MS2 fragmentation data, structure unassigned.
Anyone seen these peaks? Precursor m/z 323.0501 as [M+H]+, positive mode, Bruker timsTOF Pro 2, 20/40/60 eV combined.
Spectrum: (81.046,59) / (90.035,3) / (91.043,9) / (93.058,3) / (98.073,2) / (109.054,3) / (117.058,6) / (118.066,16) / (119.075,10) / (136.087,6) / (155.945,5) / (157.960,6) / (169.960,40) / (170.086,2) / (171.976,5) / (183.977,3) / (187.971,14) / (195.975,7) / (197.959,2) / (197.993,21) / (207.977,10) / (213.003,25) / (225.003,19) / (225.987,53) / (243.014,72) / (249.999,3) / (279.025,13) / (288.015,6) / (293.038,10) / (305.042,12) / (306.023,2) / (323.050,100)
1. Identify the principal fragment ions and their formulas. 243.014 C9H12BrN2O+; 225.987 C9H9BrNO+; 225.003 C9H10BrN2+; 213.003 C8H10BrN2+; 197.993 C8H9BrN+; 169.960 C6H5BrN+; 118.066 C8H8N+; 81.046 C4H5N2+
2. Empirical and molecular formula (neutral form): C13H15BrN4O
3. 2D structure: c1cc(CNC2CCOC2c2cncc(Br)c2)n[nH]1
